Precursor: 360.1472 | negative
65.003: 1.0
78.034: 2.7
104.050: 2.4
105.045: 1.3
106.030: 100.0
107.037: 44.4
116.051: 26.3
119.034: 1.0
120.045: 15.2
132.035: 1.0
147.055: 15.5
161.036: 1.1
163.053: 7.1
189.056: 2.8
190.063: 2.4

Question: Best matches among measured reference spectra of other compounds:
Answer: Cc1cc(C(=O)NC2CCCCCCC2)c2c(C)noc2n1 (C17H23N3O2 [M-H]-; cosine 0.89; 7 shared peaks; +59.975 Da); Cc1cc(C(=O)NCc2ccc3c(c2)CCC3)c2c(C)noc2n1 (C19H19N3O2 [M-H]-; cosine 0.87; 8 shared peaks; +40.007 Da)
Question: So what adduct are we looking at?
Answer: [M-H]-
Question: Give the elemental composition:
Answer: C20H19N5O2
Question: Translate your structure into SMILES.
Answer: Cc1cc(C(=O)NCCc2ccn(-c3ccccc3)n2)c2c(C)noc2n1
Question: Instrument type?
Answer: Bruker timsTOF Pro 2
Question: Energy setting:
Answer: 40 eV
Question: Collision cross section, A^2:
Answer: 196.4
